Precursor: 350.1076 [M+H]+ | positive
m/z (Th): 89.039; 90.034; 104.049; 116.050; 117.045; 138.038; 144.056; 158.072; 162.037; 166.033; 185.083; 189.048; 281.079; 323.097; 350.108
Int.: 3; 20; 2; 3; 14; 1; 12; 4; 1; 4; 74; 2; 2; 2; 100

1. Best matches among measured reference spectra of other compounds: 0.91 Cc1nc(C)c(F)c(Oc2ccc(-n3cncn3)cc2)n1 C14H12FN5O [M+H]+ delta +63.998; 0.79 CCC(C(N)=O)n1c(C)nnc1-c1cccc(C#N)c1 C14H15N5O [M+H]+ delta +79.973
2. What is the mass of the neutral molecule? 349.0997
3. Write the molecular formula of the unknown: C18H15N5OS
4. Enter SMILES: Cc1nc(Oc2ccc(-n3cncn3)cc2)c2c3c(sc2n1)CCC3
5. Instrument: Bruker timsTOF Pro 2
6. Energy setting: stepped 20/40/60 eV
7. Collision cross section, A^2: 189.8
